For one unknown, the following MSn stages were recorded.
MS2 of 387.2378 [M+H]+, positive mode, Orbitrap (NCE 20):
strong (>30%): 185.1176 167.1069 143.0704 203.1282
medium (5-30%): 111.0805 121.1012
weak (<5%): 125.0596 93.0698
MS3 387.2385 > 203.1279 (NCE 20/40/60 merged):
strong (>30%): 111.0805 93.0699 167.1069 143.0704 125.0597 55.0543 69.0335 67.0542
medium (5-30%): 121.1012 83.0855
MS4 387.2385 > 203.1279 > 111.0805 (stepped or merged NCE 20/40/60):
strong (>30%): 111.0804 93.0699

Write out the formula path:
C20H35O7+ -(C10H16O3)-> C10H19O4+ -(C3H8O3)-> C7H11O+
- Give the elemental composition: C20H34O7
- Structure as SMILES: CC(O)CC1CCC(C(C)C(=O)OC(C)CC2CCC(C(C)C(=O)O)O2)O1
